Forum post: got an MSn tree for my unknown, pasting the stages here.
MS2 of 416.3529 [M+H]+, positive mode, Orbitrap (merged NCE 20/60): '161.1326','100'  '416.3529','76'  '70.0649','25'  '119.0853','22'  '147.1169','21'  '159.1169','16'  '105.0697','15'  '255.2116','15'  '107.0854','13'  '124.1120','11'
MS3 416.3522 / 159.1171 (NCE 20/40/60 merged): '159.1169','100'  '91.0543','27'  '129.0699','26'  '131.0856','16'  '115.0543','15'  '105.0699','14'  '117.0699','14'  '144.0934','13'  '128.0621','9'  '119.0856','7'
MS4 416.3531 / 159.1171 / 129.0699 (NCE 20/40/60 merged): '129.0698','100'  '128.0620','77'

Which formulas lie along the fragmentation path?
C27H46NO2+, minus C15H31NO2 gives C12H15+, minus C2H6 gives C10H9+
Q: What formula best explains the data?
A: C27H45NO2
Q: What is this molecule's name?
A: Tomatidine
Q: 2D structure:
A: CC1CCC2(NC1)OC1CC3C4CCC5CC(O)CCC5(C)C4CCC3(C)C1C2C
Q: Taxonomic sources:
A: Solanum lycopersicum, Solanum pimpinellifolium, Solanum dulcamara, Solanum demissum, among others
